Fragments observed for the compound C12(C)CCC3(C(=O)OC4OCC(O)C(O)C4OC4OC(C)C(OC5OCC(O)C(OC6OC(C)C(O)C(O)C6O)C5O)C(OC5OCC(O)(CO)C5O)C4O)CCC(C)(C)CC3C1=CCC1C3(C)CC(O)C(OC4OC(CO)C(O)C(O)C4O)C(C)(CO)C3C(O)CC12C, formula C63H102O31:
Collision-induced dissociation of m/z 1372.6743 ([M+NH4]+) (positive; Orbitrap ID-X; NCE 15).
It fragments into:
{(279.1074, 644) C11H19O8+,(451.3222, 470),(469.3308, 999)}
